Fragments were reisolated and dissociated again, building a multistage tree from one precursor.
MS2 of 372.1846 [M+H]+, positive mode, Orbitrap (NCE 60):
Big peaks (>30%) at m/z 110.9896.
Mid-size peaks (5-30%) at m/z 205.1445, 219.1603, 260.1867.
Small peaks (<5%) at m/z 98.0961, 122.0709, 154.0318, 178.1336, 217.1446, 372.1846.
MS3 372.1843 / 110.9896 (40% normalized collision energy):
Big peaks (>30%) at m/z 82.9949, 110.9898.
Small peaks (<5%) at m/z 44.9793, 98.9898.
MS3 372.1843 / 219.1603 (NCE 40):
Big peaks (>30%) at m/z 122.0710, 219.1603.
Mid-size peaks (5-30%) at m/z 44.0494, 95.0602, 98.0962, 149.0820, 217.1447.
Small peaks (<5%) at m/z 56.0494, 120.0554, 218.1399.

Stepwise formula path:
C19H26N5OS+, minus C14H23N5 gives C5H3OS+
C19H26N5OS+, minus C7H7NOS gives C12H19N4+
Q: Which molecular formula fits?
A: C19H25N5OS
Q: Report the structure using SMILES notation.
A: O=C(c1cccs1)N1CCN(c2ccc(N3CCC(C)CC3)nn2)CC1
